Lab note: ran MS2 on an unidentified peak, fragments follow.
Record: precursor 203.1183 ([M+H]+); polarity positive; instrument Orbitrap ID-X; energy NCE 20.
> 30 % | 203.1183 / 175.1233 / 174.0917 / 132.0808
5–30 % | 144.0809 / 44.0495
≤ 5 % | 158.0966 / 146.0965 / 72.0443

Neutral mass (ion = [M+H]+): 203.1183 - 1.0073 = 202.1110 Da.
Considering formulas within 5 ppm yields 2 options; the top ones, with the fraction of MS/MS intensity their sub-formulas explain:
C12H14N2O +2.0 ppm, 100%
C9H15FN2O2 -3.6 ppm, 5%
Flag: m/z 144.0809 has no C9H15FN2O2-derived formula; C12H14N2O gives C10H10N+.
We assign C12H14N2O, which fits the MS/MS peaks best (+2.0 ppm; RDBE = 7).
Here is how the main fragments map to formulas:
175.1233 C11H15N2+, loss of carbon monoxide (CO)
174.0917 C11H12NO+, loss of CH3N
158.0966 C11H12N+, loss of formamide (or NH3 + CO) (CH3NO)
144.0809 C10H10N+, loss of C2H5NO
132.0808 C9H10N+, loss of C3H5NO
72.0443 C3H6NO+, loss of C9H9N
44.0495 C2H6N+, loss of C10H9NO
Parts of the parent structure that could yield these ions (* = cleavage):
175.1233 *CNCC1c2ccccc2CCN1*
144.0809 *CC1c2ccccc2CCN1*
132.0808 *C1c2ccccc2CCN1*
72.0443 *CNCC(*)=O
The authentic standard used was L-Praziquanamine, C12H14N2O, SMILES O=C1CNCC2c3ccccc3CCN12.
Caveat: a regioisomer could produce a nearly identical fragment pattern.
